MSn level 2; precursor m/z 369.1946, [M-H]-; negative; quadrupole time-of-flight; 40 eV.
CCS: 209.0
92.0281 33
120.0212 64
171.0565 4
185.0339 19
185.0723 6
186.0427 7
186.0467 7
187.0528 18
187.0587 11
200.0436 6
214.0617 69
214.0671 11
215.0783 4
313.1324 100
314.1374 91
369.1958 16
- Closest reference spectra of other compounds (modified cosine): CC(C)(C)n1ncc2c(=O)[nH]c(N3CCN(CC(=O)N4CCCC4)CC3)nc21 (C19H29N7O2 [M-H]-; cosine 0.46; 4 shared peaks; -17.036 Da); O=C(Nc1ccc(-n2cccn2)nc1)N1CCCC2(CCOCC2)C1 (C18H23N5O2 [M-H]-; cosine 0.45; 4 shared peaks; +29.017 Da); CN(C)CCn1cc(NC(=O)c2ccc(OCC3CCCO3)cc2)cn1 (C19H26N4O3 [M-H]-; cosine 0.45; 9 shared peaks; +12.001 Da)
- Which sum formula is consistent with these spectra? C20H26N4O3
- Number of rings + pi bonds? 10
- Annotated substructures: amide; tertiary amine; benzene ring; morpholine; pyrazole
- SMILES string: O=C(Nc1cnn(CCN2CCOCC2)c1)c1ccc(OCC2CC2)cc1
